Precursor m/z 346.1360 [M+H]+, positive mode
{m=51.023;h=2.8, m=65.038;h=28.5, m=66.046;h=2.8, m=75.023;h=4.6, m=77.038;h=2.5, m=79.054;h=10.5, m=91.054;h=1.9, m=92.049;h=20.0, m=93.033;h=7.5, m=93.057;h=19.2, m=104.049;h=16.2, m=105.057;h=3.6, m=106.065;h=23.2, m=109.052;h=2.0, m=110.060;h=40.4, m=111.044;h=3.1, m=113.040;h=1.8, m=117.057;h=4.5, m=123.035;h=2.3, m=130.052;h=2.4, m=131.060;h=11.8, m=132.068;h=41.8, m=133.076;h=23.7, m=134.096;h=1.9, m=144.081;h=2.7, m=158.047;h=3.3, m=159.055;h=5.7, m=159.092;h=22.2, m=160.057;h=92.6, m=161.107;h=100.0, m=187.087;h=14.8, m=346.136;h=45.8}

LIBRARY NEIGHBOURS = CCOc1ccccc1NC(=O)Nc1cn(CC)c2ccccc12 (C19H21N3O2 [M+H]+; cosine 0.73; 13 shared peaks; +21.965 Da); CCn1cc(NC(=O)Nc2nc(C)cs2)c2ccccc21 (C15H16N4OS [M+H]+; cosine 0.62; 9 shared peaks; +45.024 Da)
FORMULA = C18H17F2N3O2
FRAGMENTS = 161.107 C10H13N2+, 160.057 C7H8F2NO+, 159.092 C10H11N2+, 133.076 C8H9N2+, 132.068 C8H8N2+, 110.060 C6H8NO+, 92.049 C6H6N+, 65.038 C5H5+
RDBE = 11
SMILES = c1cc(NC(=O)Nc2cn(CC)c3ccccc23)ccc1OC(F)F
INSTRUMENT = Orbitrap ID-X, MSn scans merged into one pseudo-MS2
COLLISION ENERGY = stepped or merged NCE 20/30/40/60
